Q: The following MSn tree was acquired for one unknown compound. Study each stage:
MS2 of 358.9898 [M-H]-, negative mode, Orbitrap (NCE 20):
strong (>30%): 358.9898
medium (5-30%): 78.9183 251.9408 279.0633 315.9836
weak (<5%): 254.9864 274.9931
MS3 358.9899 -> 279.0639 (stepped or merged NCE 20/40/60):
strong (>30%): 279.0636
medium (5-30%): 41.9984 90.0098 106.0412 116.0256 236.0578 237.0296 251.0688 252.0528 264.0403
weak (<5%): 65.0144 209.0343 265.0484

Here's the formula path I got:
C13H8BrN6O2- -(BrH)-> C13H7N6O2-
Question: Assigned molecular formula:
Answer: C13H9BrN6O2
Question: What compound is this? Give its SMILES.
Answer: Cn1cc(-c2noc(-c3cc(Br)cc4[nH]c(=O)[nH]c34)n2)cn1
Question: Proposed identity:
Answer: 6-bromo-4-[3-(1-methyl-1H-pyrazol-4-yl)-1,2,4-oxadiazol-5-yl]-2,3-dihydro-1H-1,3-benzodiazol-2-one
